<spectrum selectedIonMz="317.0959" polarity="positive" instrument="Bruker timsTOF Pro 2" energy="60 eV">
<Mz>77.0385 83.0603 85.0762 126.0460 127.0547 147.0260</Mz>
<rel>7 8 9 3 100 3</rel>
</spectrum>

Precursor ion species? [M+H]+
Monoisotopic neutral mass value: 316.0882
What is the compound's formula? C16H16N2O3S
Major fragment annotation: 127.0547 C10H7+, 85.0762 C4H9N2+, 83.0603 C4H7N2+, 77.0385 C6H5+
Proposed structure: CCCc1noc(CS(=O)(=O)c2ccc3ccccc3c2)n1
